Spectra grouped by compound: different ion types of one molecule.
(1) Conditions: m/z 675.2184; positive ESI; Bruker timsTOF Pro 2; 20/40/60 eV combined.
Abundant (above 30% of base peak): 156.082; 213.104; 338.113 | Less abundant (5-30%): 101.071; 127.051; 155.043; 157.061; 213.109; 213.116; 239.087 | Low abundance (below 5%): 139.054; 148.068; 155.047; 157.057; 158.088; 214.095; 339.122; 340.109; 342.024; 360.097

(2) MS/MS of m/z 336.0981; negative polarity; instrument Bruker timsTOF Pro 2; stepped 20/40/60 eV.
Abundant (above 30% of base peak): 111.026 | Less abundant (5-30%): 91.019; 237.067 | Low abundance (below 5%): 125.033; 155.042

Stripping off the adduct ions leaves 337.1056 from 675.2184 as [2M+H]+; 337.1054 from 336.0981 as [M-H]-.
1. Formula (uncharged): C13H15F4N3O3
2. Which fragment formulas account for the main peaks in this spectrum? from the [M-H]- precursor, 237.067 C11H10FN2O3-, 91.019 C6H3O-
3. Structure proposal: O=C(CNC(=O)NCCOc1ccc(F)cc1)NCC(F)(F)F
